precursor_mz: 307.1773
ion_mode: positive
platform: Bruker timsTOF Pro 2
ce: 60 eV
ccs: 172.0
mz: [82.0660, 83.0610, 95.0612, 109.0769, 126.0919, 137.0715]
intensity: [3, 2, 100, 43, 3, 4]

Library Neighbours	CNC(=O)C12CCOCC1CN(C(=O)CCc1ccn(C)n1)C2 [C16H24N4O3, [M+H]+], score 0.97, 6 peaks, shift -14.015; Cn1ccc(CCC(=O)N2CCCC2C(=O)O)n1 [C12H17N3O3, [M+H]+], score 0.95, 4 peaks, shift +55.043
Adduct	[M+H]+
Candidate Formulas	C15H22N4O3 (+2.7 ppm), C13H24F2N4S (+3.4 ppm), C9H23N8O2P (+6.1 ppm), C15H25ClF2N2 (+8.5 ppm); 16 CHNOPSFCl formulas within 10 ppm
Formula	C15H22N4O3
Precursor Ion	C15H23N4O3+
Fragments	137.0715 C7H9N2O+, 126.0919 C7H12NO+, 109.0769 C6H9N2+, 95.0612 C5H7N2+, 82.0660 C5H8N+
Smiles	Cn1ccc(CCC(=O)N2CC3COCCC3(C(N)=O)C2)n1
Name	(3aR,7aR)-2-[3-(1-methyl-1H-pyrazol-3-yl)propanoyl]-octahydropyrano[3,4-c]pyrrole-7a-carboxamide
